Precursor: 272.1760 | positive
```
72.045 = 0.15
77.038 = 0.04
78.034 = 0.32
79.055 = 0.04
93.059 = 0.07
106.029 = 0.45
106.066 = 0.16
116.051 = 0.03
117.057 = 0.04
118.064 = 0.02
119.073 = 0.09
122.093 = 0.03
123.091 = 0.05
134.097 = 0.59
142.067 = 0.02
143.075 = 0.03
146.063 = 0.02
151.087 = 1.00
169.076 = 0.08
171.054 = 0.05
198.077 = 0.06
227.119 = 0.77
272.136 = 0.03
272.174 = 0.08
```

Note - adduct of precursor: [M+H]+
Empirical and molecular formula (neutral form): C16H21N3O
Structure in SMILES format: c1cccc(N(CC)Cc2ccc(C(=O)N(C)C)[nH]2)c1
Which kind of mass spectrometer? Bruker timsTOF Pro 2
Energy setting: 20/40/60 eV combined
Collision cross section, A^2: 228.1
